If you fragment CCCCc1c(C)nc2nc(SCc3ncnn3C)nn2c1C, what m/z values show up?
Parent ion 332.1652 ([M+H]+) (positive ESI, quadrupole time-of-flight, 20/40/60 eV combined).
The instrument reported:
332.167 100
236.110 11
205.146 14
193.055 7
190.135 6
162.091 5
128.029 27
84.057 6
